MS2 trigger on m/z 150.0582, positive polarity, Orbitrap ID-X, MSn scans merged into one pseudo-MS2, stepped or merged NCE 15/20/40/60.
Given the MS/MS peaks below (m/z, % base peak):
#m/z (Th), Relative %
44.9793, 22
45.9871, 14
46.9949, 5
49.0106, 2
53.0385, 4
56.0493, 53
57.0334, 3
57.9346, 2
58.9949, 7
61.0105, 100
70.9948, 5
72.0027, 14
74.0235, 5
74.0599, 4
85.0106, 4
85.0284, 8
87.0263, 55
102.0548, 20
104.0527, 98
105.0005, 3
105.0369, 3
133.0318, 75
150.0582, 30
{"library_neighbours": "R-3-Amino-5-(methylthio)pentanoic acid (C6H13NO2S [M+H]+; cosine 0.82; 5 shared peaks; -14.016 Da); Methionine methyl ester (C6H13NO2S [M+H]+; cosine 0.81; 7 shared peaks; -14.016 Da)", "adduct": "[M+H]+", "formula": "C5H11NO2S", "precursor_ion": "C5H12NO2S+", "fragments": "133.0318 C5H9O2S+; 104.0527 C4H10NS+; 61.0105 C2H5S+", "rdbe": "1", "class": "Organic acids and derivatives > Carboxylic acids and derivatives > Amino acids, peptides, and analogues", "np_class": "Amino acids and Peptides / Small peptides / Aminoacids", "smiles": "CSCCC(N)C(=O)O", "name": "methionine"}
